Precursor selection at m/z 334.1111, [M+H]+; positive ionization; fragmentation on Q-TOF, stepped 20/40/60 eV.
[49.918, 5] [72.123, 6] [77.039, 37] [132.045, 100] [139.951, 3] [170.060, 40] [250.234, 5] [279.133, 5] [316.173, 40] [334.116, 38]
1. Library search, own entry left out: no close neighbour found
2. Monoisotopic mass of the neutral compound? 333.1035
3. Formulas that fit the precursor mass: C17H19NO4S (+1.0 ppm), C10H14ClF2N9 (+2.8 ppm), C15H22ClFNO2P (-6.7 ppm), C16H22Cl2FNO (-7.3 ppm), C14H21Cl2N3O2 (+8.2 ppm); 66 CHNOPSFCl formulas within 10 ppm
4. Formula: C17H19NO4S
5. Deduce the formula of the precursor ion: C17H20NO4S+
6. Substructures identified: amide; sulfone; benzene ring; furan
7. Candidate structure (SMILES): CCC1CCc2ccccc2N1C(=O)c1ccc(S(C)(=O)=O)o1
